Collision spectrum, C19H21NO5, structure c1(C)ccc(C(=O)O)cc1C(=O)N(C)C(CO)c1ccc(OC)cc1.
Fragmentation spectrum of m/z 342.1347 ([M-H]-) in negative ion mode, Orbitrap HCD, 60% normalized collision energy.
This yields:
# abundant (>30%)
134.0606 [C8H8NO-]
# less abundant (5-30%)
238.0866	148.0763 [C9H10NO-]	91.0549 [C7H7-]	120.0450	118.0293	146.0242 [C8H4NO2-]	161.0476 [C9H7NO2-]
# low abundance (<5%)
222.0563	195.0811
